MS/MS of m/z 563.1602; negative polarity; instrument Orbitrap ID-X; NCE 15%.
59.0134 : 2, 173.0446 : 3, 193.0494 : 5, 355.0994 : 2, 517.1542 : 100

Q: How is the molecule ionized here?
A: [M+HCOO]-
Q: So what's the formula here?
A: C22H30O14
Q: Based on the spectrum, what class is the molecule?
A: Phenylpropanoids and polyketides > Cinnamic acids and derivatives > Hydroxycinnamic acids and derivatives
Q: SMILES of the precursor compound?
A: c1cc(C=CC(=O)OCC2OC(OC3(CO)OC(CO)C(O)C3O)C(O)C(O)C2O)cc(OC)c1O
Q: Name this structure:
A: Arillatose B
Q: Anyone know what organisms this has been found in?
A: Beta vulgaris
